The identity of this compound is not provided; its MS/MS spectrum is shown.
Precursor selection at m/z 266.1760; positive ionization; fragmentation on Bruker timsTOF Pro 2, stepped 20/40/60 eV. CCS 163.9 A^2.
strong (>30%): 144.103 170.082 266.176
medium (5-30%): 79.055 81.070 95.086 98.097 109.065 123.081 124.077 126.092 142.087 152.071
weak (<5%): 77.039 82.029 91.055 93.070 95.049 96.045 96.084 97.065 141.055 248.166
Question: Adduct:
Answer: [M+H]+
Question: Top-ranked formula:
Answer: C15H23NO3
Question: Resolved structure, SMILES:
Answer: C1CC(C)N(C(=O)CC2=CCCCC2)CC1C(=O)O
Question: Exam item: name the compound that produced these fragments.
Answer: 1-[2-(cyclohex-1-en-1-yl)acetyl]-6-methylpiperidine-3-carboxylic acid
